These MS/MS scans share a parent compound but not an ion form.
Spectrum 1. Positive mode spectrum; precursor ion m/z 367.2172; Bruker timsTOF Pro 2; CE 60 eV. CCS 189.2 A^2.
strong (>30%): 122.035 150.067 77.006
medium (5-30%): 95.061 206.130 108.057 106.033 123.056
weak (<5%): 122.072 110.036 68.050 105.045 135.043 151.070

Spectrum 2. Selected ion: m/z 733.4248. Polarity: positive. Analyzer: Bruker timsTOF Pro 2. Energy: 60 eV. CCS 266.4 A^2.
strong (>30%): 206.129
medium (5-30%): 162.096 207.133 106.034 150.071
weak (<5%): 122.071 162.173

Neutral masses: 366.2099 from 367.2172 as [M+H]+; 366.2088 from 733.4248 as [2M+H]+.
1. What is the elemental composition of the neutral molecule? C18H30N4O2S
2. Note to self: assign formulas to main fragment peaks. from the [M+H]+ precursor, 206.130 C11H16N3O+, 150.067 C7H8N3O+, 106.033 C3H8NOS+, 95.061 C5H7N2+, 77.006 C2H5OS+
3. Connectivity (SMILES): CC(C)Cn1ncc(NC(=O)N2CCS(=O)C(C)(C)CC2)c1C1CC1
